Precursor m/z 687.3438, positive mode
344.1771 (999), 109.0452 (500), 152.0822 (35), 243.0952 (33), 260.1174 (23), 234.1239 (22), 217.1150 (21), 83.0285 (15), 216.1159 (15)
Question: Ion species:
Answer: [2M+H]+
Question: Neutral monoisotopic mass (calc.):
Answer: 343.1696
Question: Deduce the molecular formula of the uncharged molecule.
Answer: C19H22FN3O2
Question: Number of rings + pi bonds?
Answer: 10
Question: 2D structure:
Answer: O=C(c1cc(C2CC2)[nH]n1)N(Cc1ccc(F)cc1)C1CCOCC1
Question: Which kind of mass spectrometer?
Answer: Bruker timsTOF Pro 2
Question: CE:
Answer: 20/40/60 eV combined
Question: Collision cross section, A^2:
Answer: 272.4
